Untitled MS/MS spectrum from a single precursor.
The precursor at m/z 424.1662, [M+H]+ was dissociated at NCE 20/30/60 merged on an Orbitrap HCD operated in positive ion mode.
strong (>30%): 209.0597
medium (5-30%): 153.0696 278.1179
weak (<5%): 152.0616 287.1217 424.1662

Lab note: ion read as [M+H]+, so M = 424.1662 - 1.0073 = 423.1589 Da.
Filtering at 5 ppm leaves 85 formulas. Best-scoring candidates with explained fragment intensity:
C19H21N9OS -0.1 ppm, 100%
C13H20F3N9O4 -0.3 ppm, 100%
C20H27Cl2N5O -0.8 ppm, 100%
C26H21N3O3 +1.5 ppm, 99%
Equal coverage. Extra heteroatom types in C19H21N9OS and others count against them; C26H21N3O3 stands (+1.5 ppm, RDBE 18).
Peak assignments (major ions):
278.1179 C18H16NO2+, loss of C8H6N2O
209.0597 C14H9O2+, loss of C12H13N3O
153.0696 C12H9+, loss of C14H13N3O3
152.0616 C12H8+, loss of C14H14N3O3
Candidate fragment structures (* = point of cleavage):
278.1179 *C1CCN(C(=O)c2ccccc2C(=O)c2ccccc2)C1
209.0597 *C(=O)c1ccccc1C(=O)c1ccccc1
Solution: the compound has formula C26H21N3O3 and SMILES O=C(c1ccccc1)c1ccccc1C(=O)N1CCC(Oc2cnc3ccccc3n2)C1.
